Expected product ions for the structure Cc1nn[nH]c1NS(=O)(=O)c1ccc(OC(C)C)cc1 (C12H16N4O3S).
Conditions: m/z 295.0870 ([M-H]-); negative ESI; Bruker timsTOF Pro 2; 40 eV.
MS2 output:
{"mz": [63.964, 92.027, 107.039, 108.022, 118.029, 135.082, 139.994, 155.989, 159.056, 195.995, 196.008, 199.044], "intensity": [2.8, 85.0, 7.0, 73.6, 18.4, 91.4, 2.8, 87.9, 7.4, 2.9, 3.4, 100.0], "ann": ["O2S-", "", "", "", "", "C9H11O-", "", "", "", "", "C8H6NO3S-", "C9H11O3S-"]}
Ion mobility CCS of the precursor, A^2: 171.2
